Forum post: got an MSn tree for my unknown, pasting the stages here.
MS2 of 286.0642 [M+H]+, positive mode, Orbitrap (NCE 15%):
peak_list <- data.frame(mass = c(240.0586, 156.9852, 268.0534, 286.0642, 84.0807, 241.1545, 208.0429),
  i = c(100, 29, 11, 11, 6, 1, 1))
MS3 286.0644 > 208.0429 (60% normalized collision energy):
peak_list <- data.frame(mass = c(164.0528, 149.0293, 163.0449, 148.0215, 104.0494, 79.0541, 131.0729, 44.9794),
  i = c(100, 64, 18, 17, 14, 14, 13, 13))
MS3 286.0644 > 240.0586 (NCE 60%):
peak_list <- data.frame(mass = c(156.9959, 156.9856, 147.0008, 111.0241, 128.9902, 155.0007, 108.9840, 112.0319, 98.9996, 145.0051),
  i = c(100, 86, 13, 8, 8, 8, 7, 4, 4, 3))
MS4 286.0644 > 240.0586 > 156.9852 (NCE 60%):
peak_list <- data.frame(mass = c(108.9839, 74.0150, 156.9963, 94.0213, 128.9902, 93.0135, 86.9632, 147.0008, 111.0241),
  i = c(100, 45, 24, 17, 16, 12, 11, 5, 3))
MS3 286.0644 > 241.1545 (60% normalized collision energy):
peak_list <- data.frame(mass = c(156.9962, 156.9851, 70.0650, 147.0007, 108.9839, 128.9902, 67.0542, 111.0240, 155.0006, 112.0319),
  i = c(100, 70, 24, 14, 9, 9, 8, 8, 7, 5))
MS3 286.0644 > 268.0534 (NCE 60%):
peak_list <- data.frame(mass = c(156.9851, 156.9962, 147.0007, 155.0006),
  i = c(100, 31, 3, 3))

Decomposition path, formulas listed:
C13H14ClFNO3+ -(CH2O2)-> C12H12ClFNO+ -(C5H9N)-> C7H3ClFO+
C13H14ClFNO3+ -(H2O)-> C13H12ClFNO2+
Composition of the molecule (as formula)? C13H13ClFNO3. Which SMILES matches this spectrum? O=C(NC1(C(=O)O)CCCC1)c1cccc(F)c1Cl.
